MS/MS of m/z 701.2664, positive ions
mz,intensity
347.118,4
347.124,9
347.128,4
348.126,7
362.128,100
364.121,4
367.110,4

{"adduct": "[2M+Na]+", "formula": "C19H18FN3O2", "fragments": "362.128 C19H18FN3NaO2+", "rdbe": "12", "instrument": "Bruker timsTOF Pro 2", "collision_energy": "40 eV"}
